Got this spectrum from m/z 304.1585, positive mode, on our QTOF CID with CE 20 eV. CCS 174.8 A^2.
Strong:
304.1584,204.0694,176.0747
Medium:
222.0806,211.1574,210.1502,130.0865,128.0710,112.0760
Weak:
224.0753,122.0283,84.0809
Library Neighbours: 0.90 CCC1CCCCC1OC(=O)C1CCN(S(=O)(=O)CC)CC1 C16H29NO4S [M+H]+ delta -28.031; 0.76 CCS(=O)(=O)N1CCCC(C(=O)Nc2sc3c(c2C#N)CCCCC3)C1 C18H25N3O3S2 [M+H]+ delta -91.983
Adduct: [M+H]+
Formula: C14H25NO4S
Diagnostic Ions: 84.0809 = tetrahydropyridinium (piperidine type)
Smiles: CCS(=O)(=O)N1CCC(C(=O)OC2CCCCC2)CC1
